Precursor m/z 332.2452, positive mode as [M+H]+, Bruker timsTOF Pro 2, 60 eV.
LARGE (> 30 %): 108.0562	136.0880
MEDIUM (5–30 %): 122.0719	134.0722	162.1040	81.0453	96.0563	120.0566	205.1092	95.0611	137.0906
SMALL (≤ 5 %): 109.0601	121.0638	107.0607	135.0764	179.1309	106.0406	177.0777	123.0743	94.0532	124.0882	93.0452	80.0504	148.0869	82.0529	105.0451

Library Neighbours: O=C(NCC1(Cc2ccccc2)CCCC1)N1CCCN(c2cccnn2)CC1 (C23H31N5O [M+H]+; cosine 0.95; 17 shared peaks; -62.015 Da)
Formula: C18H29N5O
Smiles: CCC1CCC(NC(=O)N2CCCN(c3cccnn3)CC2)CC1
